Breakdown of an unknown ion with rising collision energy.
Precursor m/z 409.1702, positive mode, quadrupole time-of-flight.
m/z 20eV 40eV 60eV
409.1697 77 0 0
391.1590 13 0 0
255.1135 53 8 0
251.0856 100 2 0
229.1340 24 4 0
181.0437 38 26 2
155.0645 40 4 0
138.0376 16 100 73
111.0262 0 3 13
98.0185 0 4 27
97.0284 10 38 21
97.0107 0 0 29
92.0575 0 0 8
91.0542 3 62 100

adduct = [M+H]+
fragments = 391.1590 C22H23N4OS+; 255.1135 C15H15N2O2+; 229.1340 C14H17N2O+; 181.0437 C8H9N2OS+; 155.0645 C7H11N2S+; 138.0376 C7H8NS+; 97.0284 C5H5O2+; 91.0542 C7H7+
formula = C22H24N4O2S
smiles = C1CC1c1csc(CNC(=O)C2CCOC2c2cnn(Cc3ccccc3)c2)n1
